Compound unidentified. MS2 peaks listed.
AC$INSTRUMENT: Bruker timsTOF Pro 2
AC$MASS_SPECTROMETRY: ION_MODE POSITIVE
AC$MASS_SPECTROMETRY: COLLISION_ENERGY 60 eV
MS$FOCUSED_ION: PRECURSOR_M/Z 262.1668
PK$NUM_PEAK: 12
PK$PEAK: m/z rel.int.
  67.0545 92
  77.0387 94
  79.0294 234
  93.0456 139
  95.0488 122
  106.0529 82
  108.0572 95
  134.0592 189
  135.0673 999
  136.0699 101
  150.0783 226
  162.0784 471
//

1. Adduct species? [M+H]+
2. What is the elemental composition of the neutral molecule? C13H19N5O
3. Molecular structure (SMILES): C1CCC(O)C(CNc2ccc3nnc(C)n3n2)C1
